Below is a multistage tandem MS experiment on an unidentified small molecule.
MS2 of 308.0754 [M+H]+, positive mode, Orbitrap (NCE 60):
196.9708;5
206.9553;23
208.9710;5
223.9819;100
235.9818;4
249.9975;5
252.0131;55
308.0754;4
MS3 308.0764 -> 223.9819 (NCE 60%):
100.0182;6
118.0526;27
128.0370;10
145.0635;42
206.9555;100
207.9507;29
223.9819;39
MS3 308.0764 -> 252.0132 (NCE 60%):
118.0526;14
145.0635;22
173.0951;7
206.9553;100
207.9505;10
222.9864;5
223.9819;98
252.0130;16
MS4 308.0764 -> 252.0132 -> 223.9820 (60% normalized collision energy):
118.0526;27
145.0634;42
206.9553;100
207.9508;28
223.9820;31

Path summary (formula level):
C14H19BrN3+ -(C6H12)-> C8H7BrN3+
C14H19BrN3+ -(C4H8)-> C10H11BrN3+ -(C2H4)-> C8H7BrN3+
- From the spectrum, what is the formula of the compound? C14H18BrN3
- Translate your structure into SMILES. CCCCN(CC)c1ncnc2ccc(Br)cc12
